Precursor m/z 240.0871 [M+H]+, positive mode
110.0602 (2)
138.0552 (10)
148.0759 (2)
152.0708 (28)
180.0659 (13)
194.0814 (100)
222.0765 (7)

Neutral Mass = 239.0794
Candidate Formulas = C12H17NS2 (-1.7 ppm), C11H13NO5 (+1.9 ppm), C12H9N5O (-3.7 ppm); 6 CHNOPSFCl formulas within 5 ppm
Formula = C11H13NO5
Precursor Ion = C11H14NO5+
Fragments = 194.0814 C10H12NO3+, 180.0659 C9H10NO3+, 152.0708 C8H10NO2+
Smiles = CC(=O)c1[nH]cc(CCC(=O)O)c1CC(=O)O
Instrument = Orbitrap ID-X
Collision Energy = NCE 20
